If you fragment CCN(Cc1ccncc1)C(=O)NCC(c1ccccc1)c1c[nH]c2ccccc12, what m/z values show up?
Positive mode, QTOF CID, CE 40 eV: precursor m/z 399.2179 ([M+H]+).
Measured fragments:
80.0494 : 7; 92.0495 : 100; 103.0544 : 6; 118.0656 : 4; 135.0921 : 76; 137.1076 : 6; 142.0655 : 3; 163.0868 : 7; 205.0897 : 3; 208.1131 : 2; 220.1127 : 43
